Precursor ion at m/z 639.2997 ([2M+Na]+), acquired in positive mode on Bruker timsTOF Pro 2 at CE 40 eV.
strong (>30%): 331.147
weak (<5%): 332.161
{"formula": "C16H24N2O2S"}
